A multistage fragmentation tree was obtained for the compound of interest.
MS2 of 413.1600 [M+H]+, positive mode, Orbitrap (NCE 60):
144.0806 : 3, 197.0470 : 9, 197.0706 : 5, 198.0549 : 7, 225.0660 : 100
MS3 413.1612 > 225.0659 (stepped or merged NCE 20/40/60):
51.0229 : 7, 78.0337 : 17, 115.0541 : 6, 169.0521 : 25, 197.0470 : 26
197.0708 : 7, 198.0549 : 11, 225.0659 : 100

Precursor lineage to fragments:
C24H21N4O3+ -(C11H12N2O)-> C13H9N2O2+
{"formula": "C24H20N4O3", "smiles": "O=C(CN1C(=O)c2cccnc2Oc2ccccc21)NCCc1c[nH]c2ccccc12", "name": "N-[2-(1H-indol-3-yl)ethyl]-2-(5-oxopyrido[2,3-b][1,5]benzoxazepin-6(5H)-yl)acetamide"}
